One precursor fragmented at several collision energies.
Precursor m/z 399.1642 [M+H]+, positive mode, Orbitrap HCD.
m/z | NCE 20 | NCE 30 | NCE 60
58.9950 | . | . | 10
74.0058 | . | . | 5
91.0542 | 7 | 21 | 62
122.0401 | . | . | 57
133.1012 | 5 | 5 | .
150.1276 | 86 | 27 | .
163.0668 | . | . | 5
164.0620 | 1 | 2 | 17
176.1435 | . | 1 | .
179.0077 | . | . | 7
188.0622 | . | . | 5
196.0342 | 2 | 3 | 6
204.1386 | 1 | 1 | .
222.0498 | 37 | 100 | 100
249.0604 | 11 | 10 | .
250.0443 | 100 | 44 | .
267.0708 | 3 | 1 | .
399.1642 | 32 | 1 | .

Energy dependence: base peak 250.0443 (C11H9FN3OS+) at low CE -> 222.0498 (C10H9FN3S+) at high CE.
Question: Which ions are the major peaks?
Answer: 250.0443 C11H9FN3OS+, 249.0604 C11H10FN4S+, 222.0498 C10H9FN3S+, 164.0620 C8H7FN3+, 150.1276 C10H16N+, 91.0542 C7H7+
Question: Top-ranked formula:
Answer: C21H23FN4OS
Question: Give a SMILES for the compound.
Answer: CC(CCc1ccccc1)NC(=O)C(C)Sc1n[nH]c(-c2ccccc2F)n1
